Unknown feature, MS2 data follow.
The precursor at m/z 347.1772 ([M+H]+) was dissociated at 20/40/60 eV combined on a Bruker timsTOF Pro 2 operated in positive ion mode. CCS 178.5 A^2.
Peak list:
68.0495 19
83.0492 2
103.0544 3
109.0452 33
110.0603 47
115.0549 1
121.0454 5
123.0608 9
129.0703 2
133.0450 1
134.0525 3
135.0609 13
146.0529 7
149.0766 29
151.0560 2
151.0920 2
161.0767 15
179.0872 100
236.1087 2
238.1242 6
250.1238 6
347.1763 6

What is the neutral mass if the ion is [M+H]+? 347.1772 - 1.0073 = 346.1699 Da.
Accurate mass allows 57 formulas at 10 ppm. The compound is C19H23FN2O3 (+1.9 ppm, 9 rings plus double bonds).
Interpretation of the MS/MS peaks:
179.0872 C11H12FO+, loss of C8H12N2O2
161.0767 C11H10F+, loss of C8H14N2O3
149.0766 C10H10F+, loss of C9H14N2O3
135.0609 C9H8F+, loss of C10H16N2O3
110.0603 C6H8NO+, loss of C13H16FNO2
109.0452 C7H6F+, loss of C12H18N2O3; fluorobenzyl
68.0495 C4H6N+, loss of C15H18FNO3
ID: C1COCCC1(C(=O)N(C)Cc1c(C)noc1C)c1cccc(F)c1  FORMULA: C19H23FN2O3
